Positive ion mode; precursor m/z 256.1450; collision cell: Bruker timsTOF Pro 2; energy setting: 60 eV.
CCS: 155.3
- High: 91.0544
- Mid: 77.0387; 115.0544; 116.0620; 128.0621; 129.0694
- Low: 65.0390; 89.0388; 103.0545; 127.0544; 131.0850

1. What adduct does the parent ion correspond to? [M+H]+
2. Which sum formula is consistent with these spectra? C15H17N3O
3. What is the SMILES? C1CCN(c2nc(C3CC3)no2)C1c1ccccc1
4. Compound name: 3-cyclopropyl-5-(2-phenylpyrrolidin-1-yl)-1,2,4-oxadiazole
